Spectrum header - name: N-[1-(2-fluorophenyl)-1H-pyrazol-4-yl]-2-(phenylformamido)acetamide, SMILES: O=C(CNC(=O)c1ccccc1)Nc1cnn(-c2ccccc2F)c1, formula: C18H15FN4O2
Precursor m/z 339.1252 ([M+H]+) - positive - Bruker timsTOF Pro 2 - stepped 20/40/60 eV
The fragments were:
data <- data.frame(mz_values = c(77.039, 105.034, 122.040, 124.056, 134.060, 146.024, 149.051, 151.067, 161.072, 162.056, 178.078, 296.083),
  intensity_values = c(39, 100, 9, 9, 13, 6, 4, 8, 11, 15, 80, 4),
  annotation = c("C6H5+", "C7H5O+", NA, NA, "C8H8NO+", NA, NA, NA, NA, "C9H8NO2+", "C9H9FN3+", NA))
CCS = 185.4
